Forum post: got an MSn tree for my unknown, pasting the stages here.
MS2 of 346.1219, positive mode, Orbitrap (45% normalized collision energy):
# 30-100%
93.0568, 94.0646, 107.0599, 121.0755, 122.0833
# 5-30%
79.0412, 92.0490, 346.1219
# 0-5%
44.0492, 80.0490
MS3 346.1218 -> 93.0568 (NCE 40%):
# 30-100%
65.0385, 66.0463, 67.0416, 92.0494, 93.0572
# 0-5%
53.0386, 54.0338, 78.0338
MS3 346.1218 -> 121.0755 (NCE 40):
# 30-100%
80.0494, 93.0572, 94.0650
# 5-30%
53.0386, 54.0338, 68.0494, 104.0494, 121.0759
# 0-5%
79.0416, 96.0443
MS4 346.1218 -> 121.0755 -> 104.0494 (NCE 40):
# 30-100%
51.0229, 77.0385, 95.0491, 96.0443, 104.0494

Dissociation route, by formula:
C17H20N3O3S+ -(C11H13N2O3S)-> C6H7N+
C17H20N3O3S+ -(C10H11NO3S)-> C7H9N2+ -(H3N)-> C7H6N+
1. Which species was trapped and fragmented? [M+H]+
2. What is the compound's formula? C17H19N3O3S
3. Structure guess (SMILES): CN(Cc1cccnc1)S(=O)(=O)c1ccc2c(c1)CCCC(=O)N2
